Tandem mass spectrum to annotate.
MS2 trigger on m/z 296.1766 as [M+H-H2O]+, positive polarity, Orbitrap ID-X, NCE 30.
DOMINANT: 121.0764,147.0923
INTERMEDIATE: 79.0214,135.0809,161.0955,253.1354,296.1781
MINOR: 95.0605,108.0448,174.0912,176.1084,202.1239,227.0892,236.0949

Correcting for [M+H-H2O]+, the parent compound comes out at 296.1766 + 17.0033 = 313.1799 Da.
14 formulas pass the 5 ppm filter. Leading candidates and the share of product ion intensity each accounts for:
C15H24FN3O3 -0.9 ppm, 94%
C16H28NO3P -2.5 ppm, 11%
C18H23N3O2 +2.7 ppm, 95%
C8H24FN9OS -3.1 ppm, 31%
C8H21F2N9O2 +4.0 ppm, 45%
Rather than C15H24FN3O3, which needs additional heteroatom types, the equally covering C18H23N3O2 is selected (+2.7 ppm, RDBE 9).
Can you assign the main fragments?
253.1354 C16H17N2O+, loss of C2H5N
202.1239 C13H16NO+, loss of C5H6N2
147.0923 C9H11N2+, loss of C9H11NO
135.0809 C9H11O+, loss of C9H11N3
121.0764 C7H9N2+, loss of C11H13NO
Substructure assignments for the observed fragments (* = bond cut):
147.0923 *CCN(CC*)c1ccccn1
135.0809 *CC(*)c1ccc(OC)cc1
Result: 1-(4-METHOXYPHENYL)-2-[4-(PYRIDIN-2-YL)PIPERAZIN-1-YL]ETHAN-1-OL | C18H23N3O2 | COc1ccc(C(O)CN2CCN(c3ccccn3)CC2)cc1
